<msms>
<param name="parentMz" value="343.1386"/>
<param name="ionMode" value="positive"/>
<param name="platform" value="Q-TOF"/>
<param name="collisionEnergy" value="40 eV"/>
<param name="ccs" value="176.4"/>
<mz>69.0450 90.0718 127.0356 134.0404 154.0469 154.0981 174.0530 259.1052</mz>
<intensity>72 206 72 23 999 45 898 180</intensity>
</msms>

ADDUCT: [M+H]+
NEUTRAL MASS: 342.1304
FORMULA: C15H17F3N4O2
SMILES: CCN(CC(=O)Nc1ccccc1C(F)(F)F)Cc1nc(C)no1
NAME: 2-{ethyl[(3-methyl-1,2,4-oxadiazol-5-yl)methyl]amino}-N-[2-(trifluoromethyl)phenyl]acetamide
